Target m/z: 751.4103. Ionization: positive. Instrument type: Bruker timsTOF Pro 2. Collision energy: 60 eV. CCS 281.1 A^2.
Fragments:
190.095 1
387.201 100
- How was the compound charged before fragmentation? [2M+Na]+
- Provide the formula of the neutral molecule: C18H28N4O4
- SMILES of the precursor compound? CC(C)N(C)c1cnn(C2CCCN(C(=O)C3COCCO3)C2)c(=O)c1
